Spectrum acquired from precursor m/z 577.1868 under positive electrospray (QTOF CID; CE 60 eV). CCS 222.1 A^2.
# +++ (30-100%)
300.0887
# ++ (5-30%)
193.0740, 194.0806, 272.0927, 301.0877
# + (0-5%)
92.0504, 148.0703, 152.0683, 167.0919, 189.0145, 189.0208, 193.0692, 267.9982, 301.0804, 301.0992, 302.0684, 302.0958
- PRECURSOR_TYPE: [2M+Na]+
- Formula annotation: C11H19NO5S
- Annotate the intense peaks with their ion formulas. 300.0887 C11H19NNaO5S+; 272.0927 C10H19NNaO4S+
- Which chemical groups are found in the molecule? carboxylic acid; amide; sulfone; pyrrolidine
- SMILES: CC(C)S(=O)(=O)CC(=O)N1CCCC1(C)C(=O)O
